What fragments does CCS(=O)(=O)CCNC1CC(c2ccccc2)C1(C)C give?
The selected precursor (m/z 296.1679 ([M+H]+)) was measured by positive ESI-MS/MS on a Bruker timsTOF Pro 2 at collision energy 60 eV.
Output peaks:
- +++ (> 30 %): 91.0550 / 115.0548 / 117.0705
- ++ (5–30 %): 105.0703 / 128.0625 / 129.0704 / 131.0862
- + (≤ 5 %): 77.0392 / 79.0550 / 103.0550 / 127.0543 / 142.0783
CCS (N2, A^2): 173.9
